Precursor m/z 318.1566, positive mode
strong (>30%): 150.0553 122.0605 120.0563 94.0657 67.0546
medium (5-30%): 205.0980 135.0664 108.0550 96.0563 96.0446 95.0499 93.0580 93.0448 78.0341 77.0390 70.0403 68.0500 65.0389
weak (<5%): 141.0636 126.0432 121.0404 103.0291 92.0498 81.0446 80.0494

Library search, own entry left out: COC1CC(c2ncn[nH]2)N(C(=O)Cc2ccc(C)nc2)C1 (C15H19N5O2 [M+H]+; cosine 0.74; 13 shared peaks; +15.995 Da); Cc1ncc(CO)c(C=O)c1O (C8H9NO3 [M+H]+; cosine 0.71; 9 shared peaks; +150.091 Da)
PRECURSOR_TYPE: [M+H]+
Enter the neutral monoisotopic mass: 317.1488
Q: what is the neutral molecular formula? C15H19N5O3
Main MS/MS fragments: 150.0553 C8H8NO2+, 120.0563 C6H6N3+, 67.0546 C5H7+
Interpret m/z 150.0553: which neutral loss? C7H12N4O
What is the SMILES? COC1CC(c2ncn[nH]2)N(C(=O)c2coc(CC3CC3)n2)C1
Instrument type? Bruker timsTOF Pro 2
CE: 60 eV
Collision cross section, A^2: 175.1
